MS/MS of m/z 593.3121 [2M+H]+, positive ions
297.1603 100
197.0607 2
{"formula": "C18H20N2O2", "fragments": "297.1603 C18H21N2O2+", "groups": "amide; primary amine; benzene ring; piperidine", "smiles": "NC1CCCN(C(=O)c2ccccc2Oc2ccccc2)C1", "instrument": "Bruker timsTOF Pro 2", "collision_energy": "20 eV", "ccs": "234.0"}
